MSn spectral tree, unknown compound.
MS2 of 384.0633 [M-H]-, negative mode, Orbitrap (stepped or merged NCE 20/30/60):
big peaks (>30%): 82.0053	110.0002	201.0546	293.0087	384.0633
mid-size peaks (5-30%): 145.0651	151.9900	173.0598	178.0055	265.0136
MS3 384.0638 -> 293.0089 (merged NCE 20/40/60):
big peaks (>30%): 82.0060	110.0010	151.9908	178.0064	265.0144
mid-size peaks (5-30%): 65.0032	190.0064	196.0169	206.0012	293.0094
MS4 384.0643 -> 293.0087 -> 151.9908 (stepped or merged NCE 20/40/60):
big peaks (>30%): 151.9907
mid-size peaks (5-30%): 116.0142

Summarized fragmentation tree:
C20H15ClNO5- -(C7H7)-> C13H8ClNO5- -(C6H5O4)-> C7H3ClNO-
What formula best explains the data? C20H16ClNO5. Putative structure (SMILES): COc1ccc(Cl)cc1NC(=O)c1cc(=O)c(OCc2ccccc2)co1.
